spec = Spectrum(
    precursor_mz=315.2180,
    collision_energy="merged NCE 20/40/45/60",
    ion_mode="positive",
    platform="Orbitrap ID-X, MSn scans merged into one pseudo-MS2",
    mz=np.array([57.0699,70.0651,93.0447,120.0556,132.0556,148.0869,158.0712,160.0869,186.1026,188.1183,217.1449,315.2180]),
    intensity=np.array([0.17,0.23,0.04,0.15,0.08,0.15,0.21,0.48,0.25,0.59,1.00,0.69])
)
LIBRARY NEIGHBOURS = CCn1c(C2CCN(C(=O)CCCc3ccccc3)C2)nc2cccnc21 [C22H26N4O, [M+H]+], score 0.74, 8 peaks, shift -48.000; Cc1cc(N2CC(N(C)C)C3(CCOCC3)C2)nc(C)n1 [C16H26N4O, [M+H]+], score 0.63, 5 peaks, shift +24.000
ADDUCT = [M+H]+
FORMULA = C18H26N4O
FRAGMENTS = 217.1449 C12H17N4+; 188.1183 C11H14N3+; 160.0869 C9H10N3+
SMILES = CCn1c(C2CCN(C(=O)CC(C)(C)C)C2)nc2cccnc21
NAME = 1-(3-{3-ETHYL-3H-IMIDAZO[4,5-B]PYRIDIN-2-YL}PYRROLIDIN-1-YL)-3,3-DIMETHYLBUTAN-1-ONE
